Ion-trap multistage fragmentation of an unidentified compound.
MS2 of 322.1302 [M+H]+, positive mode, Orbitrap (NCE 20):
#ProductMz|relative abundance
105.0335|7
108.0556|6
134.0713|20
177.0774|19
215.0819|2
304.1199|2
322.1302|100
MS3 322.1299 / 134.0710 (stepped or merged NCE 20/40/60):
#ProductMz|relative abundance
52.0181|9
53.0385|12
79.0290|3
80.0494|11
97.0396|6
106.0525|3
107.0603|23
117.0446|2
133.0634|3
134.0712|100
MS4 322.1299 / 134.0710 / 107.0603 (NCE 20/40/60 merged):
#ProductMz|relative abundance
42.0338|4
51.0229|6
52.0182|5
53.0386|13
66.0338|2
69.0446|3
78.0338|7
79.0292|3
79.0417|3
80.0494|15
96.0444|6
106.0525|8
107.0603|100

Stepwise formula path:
C17H16N5O2+, minus C10H8N2O2 gives C7H8N3+, minus CHN gives C6H7N2+
1. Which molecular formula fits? C17H15N5O2
2. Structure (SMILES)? O=C(NC1CN(c2cnccn2)C1)c1cc(-c2ccccc2)on1
